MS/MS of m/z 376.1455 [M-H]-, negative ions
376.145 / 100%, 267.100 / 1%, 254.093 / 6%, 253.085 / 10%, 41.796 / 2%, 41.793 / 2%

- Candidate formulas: C13H26ClF2N3O5 (-0.3 ppm), C14H30ClFNO5P (-1.7 ppm), C13H28FNO8S (+2.1 ppm), C22H20FN3O2 (-3.1 ppm), C24H24ClNO (-4.9 ppm); 48 CHNOPSFCl formulas within 5 ppm
- Which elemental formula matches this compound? C22H20FN3O2
- Peak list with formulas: 254.093 C14H12N3O2-; 253.085 C14H11N3O2-
- Compound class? Organic acids and derivatives > Carboxylic acids and derivatives > Amino acids, peptides, and analogues
- Substructures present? imide; benzene ring; indole; aryl fluoride
- Output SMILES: Cc1[nH]c2ccccc2c1C1=C(NCCc2ccc(F)cc2)C(=O)N(C)C1=O
- Record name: IM-12
- Instrument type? Orbitrap ID-X
- Which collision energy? 20% (normalized)
